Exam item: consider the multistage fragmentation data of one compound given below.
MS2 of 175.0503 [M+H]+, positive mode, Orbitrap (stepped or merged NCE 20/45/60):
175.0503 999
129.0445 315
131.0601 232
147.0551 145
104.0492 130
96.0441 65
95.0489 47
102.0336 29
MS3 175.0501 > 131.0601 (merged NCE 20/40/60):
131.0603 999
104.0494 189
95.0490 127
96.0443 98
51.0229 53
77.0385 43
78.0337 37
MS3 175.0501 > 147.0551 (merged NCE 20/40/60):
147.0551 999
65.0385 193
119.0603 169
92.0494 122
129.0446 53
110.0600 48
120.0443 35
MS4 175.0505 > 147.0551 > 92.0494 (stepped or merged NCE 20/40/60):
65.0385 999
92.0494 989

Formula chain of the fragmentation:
C9H7N2O2+ -(CO2)-> C8H7N2+
C9H7N2O2+ -(CO)-> C8H7N2O+ -(C2HNO)-> C6H6N+
1. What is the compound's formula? C9H6N2O2
2. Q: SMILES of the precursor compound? O=C(O)c1cnc2cccnc2c1
